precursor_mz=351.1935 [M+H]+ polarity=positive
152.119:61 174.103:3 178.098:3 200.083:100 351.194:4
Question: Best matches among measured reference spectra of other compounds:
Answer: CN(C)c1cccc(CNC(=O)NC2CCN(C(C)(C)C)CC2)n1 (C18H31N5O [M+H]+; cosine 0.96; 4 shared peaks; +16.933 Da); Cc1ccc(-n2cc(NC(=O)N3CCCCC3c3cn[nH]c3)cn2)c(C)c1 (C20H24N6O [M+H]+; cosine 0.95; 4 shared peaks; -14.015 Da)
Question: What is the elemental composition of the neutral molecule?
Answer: C19H22N6O
Question: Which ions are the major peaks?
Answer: 200.083 C11H10N3O+; 178.098 C9H12N3O+; 152.119 C8H14N3+
Question: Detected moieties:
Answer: urea; benzene ring; piperidine; pyrazole
Question: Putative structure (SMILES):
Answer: N(C(=O)N1CCC(c2ccn[nH]2)CC1)c1cc(C)n(-c2ccccc2)n1
Question: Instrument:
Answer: Bruker timsTOF Pro 2
Question: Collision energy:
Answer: 20 eV
Question: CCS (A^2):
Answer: 192.9
